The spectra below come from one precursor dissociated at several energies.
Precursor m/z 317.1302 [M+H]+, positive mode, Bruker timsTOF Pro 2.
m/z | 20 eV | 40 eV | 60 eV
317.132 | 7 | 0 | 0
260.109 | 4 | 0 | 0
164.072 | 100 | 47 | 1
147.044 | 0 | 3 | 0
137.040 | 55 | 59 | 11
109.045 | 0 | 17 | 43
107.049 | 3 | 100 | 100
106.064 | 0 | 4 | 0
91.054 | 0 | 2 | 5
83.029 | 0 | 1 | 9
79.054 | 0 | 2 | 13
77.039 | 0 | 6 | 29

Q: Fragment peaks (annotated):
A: 137.040 C8H6FO+; 109.045 C7H6F+; 107.049 C7H7O+; 79.054 C6H7+; 77.039 C6H5+
Q: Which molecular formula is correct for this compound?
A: C17H17FN2O3
Q: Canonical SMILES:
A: Cc1cc(C(=O)NCc2cccc(OCC(N)=O)c2)ccc1F
